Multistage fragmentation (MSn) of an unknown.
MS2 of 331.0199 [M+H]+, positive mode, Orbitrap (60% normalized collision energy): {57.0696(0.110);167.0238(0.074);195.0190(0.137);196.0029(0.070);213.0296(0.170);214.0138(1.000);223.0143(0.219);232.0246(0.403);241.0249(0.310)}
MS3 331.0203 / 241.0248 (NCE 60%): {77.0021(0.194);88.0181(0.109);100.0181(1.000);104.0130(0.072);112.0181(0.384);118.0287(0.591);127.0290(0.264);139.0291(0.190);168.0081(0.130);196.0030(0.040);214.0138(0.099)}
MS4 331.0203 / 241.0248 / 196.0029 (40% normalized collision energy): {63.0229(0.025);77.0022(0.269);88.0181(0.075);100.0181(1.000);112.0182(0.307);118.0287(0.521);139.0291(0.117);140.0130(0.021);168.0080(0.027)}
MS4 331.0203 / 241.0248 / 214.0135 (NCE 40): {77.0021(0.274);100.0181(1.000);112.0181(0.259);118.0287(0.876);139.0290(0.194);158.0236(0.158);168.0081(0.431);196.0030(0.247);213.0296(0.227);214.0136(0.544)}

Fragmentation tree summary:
C14H7N2O8+, minus C2H2O4 gives C12H5N2O4+, minus CH3NO gives C11H2NO3+
C14H7N2O8+, minus C2H2O4 gives C12H5N2O4+, minus CHN gives C11H4NO4+
- What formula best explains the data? C14H6N2O8
- Ontology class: Pyrroloquinolines
- Assign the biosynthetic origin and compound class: Alkaloids; Nicotinic acid alkaloids
- Structure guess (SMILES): O=C(O)c1cc(C(=O)O)c2c(n1)C(=O)C(=O)c1cc(C(=O)O)[nH]c1-2
- Chemical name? pyrroloquinoline quinone
- Which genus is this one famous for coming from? Theonella
